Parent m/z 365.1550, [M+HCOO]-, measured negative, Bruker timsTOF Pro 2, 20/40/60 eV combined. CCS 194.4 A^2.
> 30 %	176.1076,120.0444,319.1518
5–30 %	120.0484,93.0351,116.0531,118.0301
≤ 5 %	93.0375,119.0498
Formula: C17H24N2O2S
Groups: urea; thioether; benzene ring
Smiles: CC1(C)CC(NC(=O)NC2CCSCC2)c2ccccc2O1
